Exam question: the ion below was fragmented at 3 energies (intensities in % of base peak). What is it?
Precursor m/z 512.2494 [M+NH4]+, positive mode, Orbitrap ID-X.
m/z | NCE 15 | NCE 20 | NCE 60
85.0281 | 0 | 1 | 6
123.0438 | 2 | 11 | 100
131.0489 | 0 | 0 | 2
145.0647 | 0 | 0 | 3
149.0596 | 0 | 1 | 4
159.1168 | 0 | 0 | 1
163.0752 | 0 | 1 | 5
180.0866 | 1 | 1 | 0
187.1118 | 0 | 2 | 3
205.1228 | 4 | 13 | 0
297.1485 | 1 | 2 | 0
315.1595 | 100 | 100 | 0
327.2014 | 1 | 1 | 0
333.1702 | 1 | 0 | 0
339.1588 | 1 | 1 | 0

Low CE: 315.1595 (C19H23O4+) most intense. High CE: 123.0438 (C7H7O2+) most intense.
Assign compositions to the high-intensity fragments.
315.1595 C19H23O4+, 205.1228 C13H17O2+, 123.0438 C7H7O2+
Which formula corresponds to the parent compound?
C25H34O10
Class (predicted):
Phenylpropanoids and polyketides > Diarylheptanoids > Linear diarylheptanoids
Resolved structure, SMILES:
OCC1OC(OC(CCCCc2ccc(O)c(O)c2)CCc2ccc(O)c(O)c2)C(O)C(O)C1O
Best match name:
Rubranoside A
